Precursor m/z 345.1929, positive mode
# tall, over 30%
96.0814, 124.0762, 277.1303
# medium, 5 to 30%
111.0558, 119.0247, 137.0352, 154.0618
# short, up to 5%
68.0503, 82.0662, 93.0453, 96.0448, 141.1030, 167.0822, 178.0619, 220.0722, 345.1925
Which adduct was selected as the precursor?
[M+H]+
Which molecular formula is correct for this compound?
C18H24N4O3
In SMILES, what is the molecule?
O=C(Nc1ccc(OC2CCCC2)nc1)NC1CC(=O)N(C2CC2)C1
Instrument:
Bruker timsTOF Pro 2
Collision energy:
20/40/60 eV combined
CCS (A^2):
193.0
